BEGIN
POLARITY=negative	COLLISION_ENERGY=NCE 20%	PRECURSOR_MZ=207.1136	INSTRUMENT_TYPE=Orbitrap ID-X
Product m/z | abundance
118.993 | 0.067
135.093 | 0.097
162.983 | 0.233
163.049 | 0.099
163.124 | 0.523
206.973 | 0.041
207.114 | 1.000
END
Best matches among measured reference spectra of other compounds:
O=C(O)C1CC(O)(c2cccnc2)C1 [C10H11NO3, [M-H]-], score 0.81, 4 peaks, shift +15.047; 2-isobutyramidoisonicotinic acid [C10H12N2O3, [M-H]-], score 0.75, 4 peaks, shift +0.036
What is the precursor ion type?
[M-H]-
State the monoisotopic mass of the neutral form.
208.1212
Molecular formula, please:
C11H16N2O2
What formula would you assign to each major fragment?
163.124 C10H15N2-, 135.093 C8H11N2-
RDBE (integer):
5
Which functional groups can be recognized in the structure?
carboxylic acid, imidazole
Can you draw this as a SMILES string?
CC(C)c1nc2c([nH]1)CC(C(=O)O)CC2
